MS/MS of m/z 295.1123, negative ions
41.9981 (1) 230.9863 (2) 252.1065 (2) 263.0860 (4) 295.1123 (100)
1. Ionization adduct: [M-H]-
2. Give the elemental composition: C14H20N2O3S
3. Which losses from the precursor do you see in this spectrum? CH4O (methanol) to 263.0860
4. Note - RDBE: 6
5. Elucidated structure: COC1(C(=O)Nc2csc(C(N)=O)c2)CCCCCC1
6. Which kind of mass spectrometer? Orbitrap ID-X
7. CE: NCE 20
